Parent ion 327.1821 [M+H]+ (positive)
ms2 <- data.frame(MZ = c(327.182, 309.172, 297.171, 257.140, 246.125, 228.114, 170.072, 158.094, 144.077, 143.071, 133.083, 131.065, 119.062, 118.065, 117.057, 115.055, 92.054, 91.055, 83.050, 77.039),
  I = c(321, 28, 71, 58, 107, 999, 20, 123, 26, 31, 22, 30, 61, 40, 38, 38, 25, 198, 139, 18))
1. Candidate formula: C18H22N4O2
2. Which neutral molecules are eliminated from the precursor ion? CH2O (formaldehyde) to 297.171
3. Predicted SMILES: c1(C)nc(C(=O)NC2C3COCC32)nn1-c1ccccc1C(C)C
4. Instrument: Bruker timsTOF Pro 2
5. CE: 20/40/60 eV combined
6. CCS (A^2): 187.3
